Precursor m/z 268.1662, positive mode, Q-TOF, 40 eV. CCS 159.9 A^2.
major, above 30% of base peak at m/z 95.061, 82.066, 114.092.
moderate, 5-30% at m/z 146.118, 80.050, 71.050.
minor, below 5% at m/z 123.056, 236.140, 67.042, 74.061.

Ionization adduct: [M+H]+
Formulas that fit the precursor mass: C13H21N3O3 (+2.4 ppm), C12H26ClNO3 (-4.5 ppm), C8H22ClN7O (+5.6 ppm); 10 CHNOPSFCl formulas within 10 ppm
Predicted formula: C13H21N3O3
The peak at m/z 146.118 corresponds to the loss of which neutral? C6H6N2O
What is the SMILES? COCC1CC(OC)CN1C(=O)Cc1ccn(C)n1
